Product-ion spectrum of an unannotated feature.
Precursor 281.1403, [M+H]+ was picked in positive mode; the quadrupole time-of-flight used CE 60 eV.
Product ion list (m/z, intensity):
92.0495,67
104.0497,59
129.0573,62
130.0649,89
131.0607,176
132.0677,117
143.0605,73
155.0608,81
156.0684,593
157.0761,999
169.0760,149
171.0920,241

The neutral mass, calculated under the [M+H]+ assumption, is 281.1403 - 1.0073 = 280.1330 Da.
Mass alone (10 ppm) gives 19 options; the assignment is C16H16N4O, error +2.2 ppm, RDBE 11.
Main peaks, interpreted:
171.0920 C11H11N2+, loss of C5H6N2O
169.0760 C11H9N2+, loss of C5H8N2O
157.0761 C10H9N2+, loss of C6H8N2O
156.0684 C10H8N2+, loss of C6H9N2O
155.0608 C10H7N2+, loss of C6H10N2O
132.0677 C8H8N2+, loss of C8H9N2O
131.0607 C8H7N2+, loss of C8H10N2O
Likely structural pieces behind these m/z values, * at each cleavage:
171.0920 *Cn1c(C2CC2)nc2ccccc21
169.0760 *Cn1c(C2CC2)nc2ccccc21
157.0761 *n1c(C2CC2)nc2ccccc21
156.0684 *n1c(C2CC2)nc2ccccc21
Best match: 2-cyclopropyl-1-[(3-cyclopropyl-1,2,4-oxadiazol-5-yl)methyl]-1H-1,3-benzodiazole (C16H16N4O), SMILES c1ccc2c(c1)nc(C1CC1)n2Cc1nc(C2CC2)no1
